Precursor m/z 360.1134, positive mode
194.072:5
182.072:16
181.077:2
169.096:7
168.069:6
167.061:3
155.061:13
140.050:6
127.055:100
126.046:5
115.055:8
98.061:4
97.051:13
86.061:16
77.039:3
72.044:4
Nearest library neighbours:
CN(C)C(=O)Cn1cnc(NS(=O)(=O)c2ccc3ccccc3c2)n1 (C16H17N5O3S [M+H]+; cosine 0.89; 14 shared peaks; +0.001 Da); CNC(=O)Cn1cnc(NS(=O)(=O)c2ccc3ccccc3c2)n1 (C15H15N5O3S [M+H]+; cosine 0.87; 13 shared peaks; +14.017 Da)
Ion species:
[M+H]+
Which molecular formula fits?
C16H17N5O3S
Write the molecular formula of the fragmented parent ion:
C16H18N5O3S+
MS2 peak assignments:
127.055 C10H7+, 126.046 C10H6+, 97.051 C3H5N4+, 86.061 C4H8NO+, 77.039 C6H5+, 72.044 C3H6NO+
Degrees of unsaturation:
11
List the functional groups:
amide; sulfonamide; benzene ring
Can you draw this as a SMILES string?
CN(C)C(=O)Cn1cnc(NS(=O)(=O)c2cccc3ccccc23)n1
Instrument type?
Bruker timsTOF Pro 2
Energy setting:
60 eV
Collision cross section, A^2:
185.1
